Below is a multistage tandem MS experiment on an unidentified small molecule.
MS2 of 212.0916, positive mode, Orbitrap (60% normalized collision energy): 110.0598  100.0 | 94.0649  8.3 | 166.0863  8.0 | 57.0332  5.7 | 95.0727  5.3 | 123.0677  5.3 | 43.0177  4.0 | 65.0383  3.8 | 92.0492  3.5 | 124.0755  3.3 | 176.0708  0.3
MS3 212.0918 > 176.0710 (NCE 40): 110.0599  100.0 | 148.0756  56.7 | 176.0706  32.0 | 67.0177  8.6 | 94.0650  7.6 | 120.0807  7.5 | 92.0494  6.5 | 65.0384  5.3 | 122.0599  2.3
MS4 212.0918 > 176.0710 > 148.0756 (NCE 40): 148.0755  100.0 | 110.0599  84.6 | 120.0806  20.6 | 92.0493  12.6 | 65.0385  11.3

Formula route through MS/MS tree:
C10H14NO4+ -(H4O2)-> C10H10NO2+ -(CO)-> C9H10NO+
- Selected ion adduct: [M+H]+
- Proposed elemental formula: C10H13NO4
- SMILES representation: Cc1ccn(CC(C)(O)C(=O)O)c(=O)c1
